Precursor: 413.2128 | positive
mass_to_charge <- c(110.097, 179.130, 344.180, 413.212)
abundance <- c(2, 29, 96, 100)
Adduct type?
[M+H]+
Write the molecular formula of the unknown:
C21H28N6OS
Identify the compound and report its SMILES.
C1CCCCc2sc(NC(=O)CCN3CCCCC3Cn3ccnn3)c(C#N)c21
MS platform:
Bruker timsTOF Pro 2
Energy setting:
20 eV
CCS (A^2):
196.1
